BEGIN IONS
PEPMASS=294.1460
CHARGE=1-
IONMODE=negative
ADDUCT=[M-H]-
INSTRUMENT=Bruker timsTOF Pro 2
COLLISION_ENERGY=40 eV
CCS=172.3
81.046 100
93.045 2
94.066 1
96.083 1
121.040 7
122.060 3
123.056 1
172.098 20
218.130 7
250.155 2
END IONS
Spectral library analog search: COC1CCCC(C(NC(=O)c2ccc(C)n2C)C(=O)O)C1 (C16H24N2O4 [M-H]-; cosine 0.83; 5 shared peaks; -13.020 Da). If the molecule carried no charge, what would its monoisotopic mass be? 295.1532. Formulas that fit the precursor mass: C14H21N3O4 (+0.2 ppm), C12H26FN3S2 (-6.6 ppm), C12H18FN7O (-8.2 ppm); 19 CHNOPSFCl formulas within 10 ppm. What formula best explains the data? C14H21N3O4. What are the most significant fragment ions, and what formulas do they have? 218.130 C12H16N3O-; 172.098 C8H14NO3-; 121.040 C6H5N2O-; 81.046 C4H5N2-. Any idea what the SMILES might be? n1(CC(=O)N2CCCC(COC)(C(=O)O)C2)cc(C)cn1.
